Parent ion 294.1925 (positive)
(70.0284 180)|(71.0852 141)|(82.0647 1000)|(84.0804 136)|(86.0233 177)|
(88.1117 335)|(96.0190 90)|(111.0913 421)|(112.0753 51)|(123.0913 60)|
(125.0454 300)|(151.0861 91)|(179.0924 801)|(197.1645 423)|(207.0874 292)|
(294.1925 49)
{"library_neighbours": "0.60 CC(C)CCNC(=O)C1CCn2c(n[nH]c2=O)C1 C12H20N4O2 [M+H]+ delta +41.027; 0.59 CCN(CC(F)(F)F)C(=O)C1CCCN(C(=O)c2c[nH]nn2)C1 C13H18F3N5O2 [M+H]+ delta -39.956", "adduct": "[M+H]+", "formula": "C14H23N5O2", "diagnostic_ions": "84.0804 = tetrahydropyridinium (piperidine type)", "smiles": "C1(C(=O)NC(C)C(C)C)CCN(C(=O)c2cn[nH]n2)CC1", "instrument": "Orbitrap ID-X", "collision_energy": "NCE 30%"}
